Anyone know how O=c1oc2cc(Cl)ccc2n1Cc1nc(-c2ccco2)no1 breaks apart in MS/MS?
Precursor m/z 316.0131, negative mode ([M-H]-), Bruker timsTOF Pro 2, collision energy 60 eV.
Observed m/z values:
76.020:13; 132.009:71 "C7H2NO2-"; 167.986:100 "C7H3ClNO2-"
CCS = 168.4
